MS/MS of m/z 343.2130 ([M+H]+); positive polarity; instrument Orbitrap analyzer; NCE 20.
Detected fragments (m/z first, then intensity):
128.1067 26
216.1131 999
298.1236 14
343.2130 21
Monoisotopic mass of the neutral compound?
342.2056
Interpret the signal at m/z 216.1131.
C12H14N3O+
Lost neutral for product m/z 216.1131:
C7H13NO
Which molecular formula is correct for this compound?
C19H26N4O2
Number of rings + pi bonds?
9
Identify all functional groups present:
urea, benzene ring, piperidine, imidazole
Top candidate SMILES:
CCn1c(CCNC(=O)N2CCC3(CCO3)CC2)nc2ccccc21
Name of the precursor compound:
N-[2-(1-ethyl-1H-1,3-benzodiazol-2-yl)ethyl]-1-oxa-7-azaspiro[3.5]nonane-7-carboxamide
